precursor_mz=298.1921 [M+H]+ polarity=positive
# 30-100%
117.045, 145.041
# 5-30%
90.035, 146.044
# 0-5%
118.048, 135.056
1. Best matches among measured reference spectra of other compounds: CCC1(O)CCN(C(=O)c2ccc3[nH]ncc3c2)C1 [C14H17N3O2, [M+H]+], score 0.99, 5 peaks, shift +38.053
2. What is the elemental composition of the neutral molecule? C18H23N3O
3. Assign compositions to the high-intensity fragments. 145.041 C8H5N2O+, 117.045 C7H5N2+, 90.035 C6H4N+
4. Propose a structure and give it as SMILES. O=C(c1cccc2[nH]ncc12)N(CC1CCCCC1)C1CC1
5. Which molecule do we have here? N-(cyclohexylmethyl)-N-cyclopropyl-1H-indazole-4-carboxamide
6. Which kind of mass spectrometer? Bruker timsTOF Pro 2
7. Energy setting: 40 eV
8. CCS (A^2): 173.7
